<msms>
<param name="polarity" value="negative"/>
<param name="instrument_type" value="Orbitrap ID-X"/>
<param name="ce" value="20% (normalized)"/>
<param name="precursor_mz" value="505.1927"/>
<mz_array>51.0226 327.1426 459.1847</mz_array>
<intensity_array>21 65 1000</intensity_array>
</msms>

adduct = [M+HCOO]-
neutral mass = 460.1945
candidate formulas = C22H37Cl2F3S (0.0 ppm), C21H32O11 (+0.1 ppm), C31H25FN2O (-1.3 ppm), C20H33ClF4N2OS (+1.5 ppm), C15H33N4O10P (+2.3 ppm); 106 CHNOPSFCl formulas within 5 ppm
formula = C21H32O11
precursor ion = C22H33O13-
class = Fatty acyl glycosides
smiles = CC(CCc1ccc(O)cc1)OC1OC(COC2OCC(O)(CO)C2O)C(O)C(O)C1O
reported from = Parthenocissus tricuspidata, Betula pubescens, Betula platyphylla, among others
